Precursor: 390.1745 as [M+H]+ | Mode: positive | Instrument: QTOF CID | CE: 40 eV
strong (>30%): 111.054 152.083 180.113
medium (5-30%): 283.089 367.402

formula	C19H21F2N5O2
smiles	COc1cc(N2CCN(C3CCN(c4c(F)cccc4F)C3=O)CC2)ncn1
